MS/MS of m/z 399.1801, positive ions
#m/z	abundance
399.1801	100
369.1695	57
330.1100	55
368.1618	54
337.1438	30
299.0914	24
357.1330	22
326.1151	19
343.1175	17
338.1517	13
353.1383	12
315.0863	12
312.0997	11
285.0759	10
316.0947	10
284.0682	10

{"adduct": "[M+H-H2O]+", "formula": "C23H28O7", "precursor_ion": "C23H27O6+", "fragments": "369.1695 C22H25O5+; 368.1618 C22H24O5+; 337.1438 C21H21O4+; 330.1100 C18H18O6+; 299.0914 C17H15O5+", "neutral_losses": "CH2O (formaldehyde) to 369.1695", "class": "Tannins", "np_class": "Shikimates and Phenylpropanoids > Lignans > Dibenzocyclooctadienes lignans", "groups": "alcohol, methoxy, benzene ring", "smiles": "COc1cc2c(c(OC)c1OC)-c1c(cc3c(c1OC)OCO3)CC(C)C(C)C2O", "name": "Gomisin O", "main_genus": "Schisandra", "instrument": "Orbitrap ID-X", "collision_energy": "stepped or merged NCE 20/30/60"}
